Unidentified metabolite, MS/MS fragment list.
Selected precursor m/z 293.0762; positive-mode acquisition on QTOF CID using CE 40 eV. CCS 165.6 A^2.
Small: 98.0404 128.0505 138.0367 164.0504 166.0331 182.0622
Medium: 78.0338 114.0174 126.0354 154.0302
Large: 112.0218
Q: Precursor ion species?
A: [M+H]+
Q: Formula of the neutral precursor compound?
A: C14H13FN2O2S
Q: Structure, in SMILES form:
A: O=C(CCSc1ccccn1)Nc1cc(F)ccc1O
